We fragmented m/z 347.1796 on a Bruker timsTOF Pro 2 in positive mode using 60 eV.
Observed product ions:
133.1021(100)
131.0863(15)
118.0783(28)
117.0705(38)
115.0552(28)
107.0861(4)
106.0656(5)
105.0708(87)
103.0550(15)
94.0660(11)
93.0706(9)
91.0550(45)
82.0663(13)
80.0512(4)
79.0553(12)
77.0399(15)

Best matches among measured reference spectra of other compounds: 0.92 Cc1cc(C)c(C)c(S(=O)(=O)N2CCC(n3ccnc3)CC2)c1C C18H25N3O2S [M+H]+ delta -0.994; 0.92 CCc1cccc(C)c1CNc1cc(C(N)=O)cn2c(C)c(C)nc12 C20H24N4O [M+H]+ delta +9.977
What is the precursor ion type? [M+H]+
So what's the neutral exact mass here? 346.1715
What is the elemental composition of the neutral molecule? C19H26N2O2S
What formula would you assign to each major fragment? 133.1021 C10H13+; 117.0705 C9H9+; 115.0552 C9H7+; 105.0708 C8H9+; 91.0550 C7H7+
Structure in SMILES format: Cc1cc(C)c(C)c(S(=O)(=O)N2CCC(n3cccc3)CC2)c1C
